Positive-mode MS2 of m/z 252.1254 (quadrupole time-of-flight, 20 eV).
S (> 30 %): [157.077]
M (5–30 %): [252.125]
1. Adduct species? [M+H]+
2. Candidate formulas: C11H14FN5O (-0.5 ppm), C14H13N5 (+4.1 ppm), C10H18FNO5 (+4.9 ppm), C9H19FN3O2P (-7.0 ppm), C11H17N5S (-9.3 ppm); 11 CHNOPSFCl formulas within 10 ppm
3. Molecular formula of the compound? C14H13N5
4. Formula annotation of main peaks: 157.077 C10H9N2+
5. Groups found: benzene ring, pyrazole
6. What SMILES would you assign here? c1ccc(-n2ccc(CNc3cnccn3)n2)cc1
